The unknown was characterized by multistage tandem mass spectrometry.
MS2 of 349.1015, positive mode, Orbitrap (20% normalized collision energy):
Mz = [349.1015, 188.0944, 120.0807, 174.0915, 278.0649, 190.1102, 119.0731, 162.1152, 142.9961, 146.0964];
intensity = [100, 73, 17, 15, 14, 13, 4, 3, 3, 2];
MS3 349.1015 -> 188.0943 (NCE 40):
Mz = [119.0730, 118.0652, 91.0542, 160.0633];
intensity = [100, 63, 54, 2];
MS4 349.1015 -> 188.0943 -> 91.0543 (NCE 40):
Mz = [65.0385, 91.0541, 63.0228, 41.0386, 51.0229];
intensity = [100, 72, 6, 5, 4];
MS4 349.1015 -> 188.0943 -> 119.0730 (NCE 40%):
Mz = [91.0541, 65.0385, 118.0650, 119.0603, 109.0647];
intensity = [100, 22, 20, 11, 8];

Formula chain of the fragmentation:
C17H18FN2O3S+ -(C6H6FO2S)-> C11H12N2O+ -(C4H5N2O)-> C7H7+
C17H18FN2O3S+ -(C6H6FO2S)-> C11H12N2O+ -(C3H3NO)-> C8H9N+
What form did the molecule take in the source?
[M+H]+
Proposed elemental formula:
C17H17FN2O3S
Molecule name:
3-FLUORO-N-[1-(4-METHYLPHENYL)-2-OXOPYRROLIDIN-3-YL]BENZENE-1-SULFONAMIDE
Translate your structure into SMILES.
Cc1ccc(N2CCC(NS(=O)(=O)c3cccc(F)c3)C2=O)cc1
